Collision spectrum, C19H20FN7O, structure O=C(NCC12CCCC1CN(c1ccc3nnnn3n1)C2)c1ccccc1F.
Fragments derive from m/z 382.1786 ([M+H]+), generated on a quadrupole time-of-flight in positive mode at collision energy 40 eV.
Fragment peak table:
mz,intensity
123.025,100
146.086,17
160.113,11
145.077,9
187.124,7
382.180,7
173.108,6
261.140,6
95.030,5
175.123,5
159.093,5
Collision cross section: 185.2
